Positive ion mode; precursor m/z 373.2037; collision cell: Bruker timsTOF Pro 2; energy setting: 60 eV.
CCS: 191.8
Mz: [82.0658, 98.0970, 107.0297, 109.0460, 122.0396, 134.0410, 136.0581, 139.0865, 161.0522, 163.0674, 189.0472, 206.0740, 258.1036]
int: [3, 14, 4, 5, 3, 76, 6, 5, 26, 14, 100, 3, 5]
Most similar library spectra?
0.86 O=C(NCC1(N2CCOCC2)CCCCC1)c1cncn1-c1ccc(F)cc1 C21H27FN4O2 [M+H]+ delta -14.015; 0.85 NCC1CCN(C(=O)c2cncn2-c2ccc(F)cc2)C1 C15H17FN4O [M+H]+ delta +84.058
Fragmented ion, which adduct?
[M+H]+
What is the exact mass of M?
372.1962
Possible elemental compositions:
C20H25FN4O2 (+0.7 ppm), C17H34F2O2S2 (-1.1 ppm), C13H25FN10S (-1.1 ppm), C17H29FN4O2S (-8.3 ppm); 62 CHNOPSFCl formulas within 10 ppm
Elemental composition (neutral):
C20H25FN4O2
Product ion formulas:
189.0472 C10H6FN2O+; 163.0674 C9H8FN2+; 161.0522 C9H6FN2+; 139.0865 C7H11N2O+; 98.0970 C6H12N+
Give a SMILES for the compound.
O=C(NC1CCN(CC2CCOC2)CC1)c1cncn1-c1ccc(F)cc1
